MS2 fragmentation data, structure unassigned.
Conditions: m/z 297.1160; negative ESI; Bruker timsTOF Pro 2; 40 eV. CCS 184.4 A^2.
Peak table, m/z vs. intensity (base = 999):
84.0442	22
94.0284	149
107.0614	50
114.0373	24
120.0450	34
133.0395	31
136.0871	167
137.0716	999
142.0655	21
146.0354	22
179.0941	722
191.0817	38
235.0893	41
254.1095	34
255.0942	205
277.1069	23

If [M-H]- is correct, the neutral compound is 297.1160 + 1.0073 = 298.1233 Da.
Of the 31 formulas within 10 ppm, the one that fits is C13H16F2N4O2 (-2.9 ppm, RDBE 7).
Fragment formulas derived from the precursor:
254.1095 C12H14F2N3O-, loss of isocyanic acid (CHNO)
179.0941 C8H11N4O-, loss of C5H4F2O
137.0716 C7H9N2O-, loss of C6H6F2N2O
136.0871 C7H10N3-, loss of C6H5F2NO2
133.0395 C7H5N2O-, loss of C6H10F2N2O
120.0450 C7H6NO-, loss of C6H9F2N3O
107.0614 C6H7N2-, loss of C7H8F2N2O2
94.0284 C5H4NO-, loss of C8H11F2N3O
Which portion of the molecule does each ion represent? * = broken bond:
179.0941 *N1CCC(c2cc(O)nc(N)n2)C1
94.0284 *C(=O)N1CCC(*)C1
The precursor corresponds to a C13H16F2N4O2 species with structure n1c(O)cc(C2CCN(C(=O)C3CC(F)(F)C3)C2)nc1N.
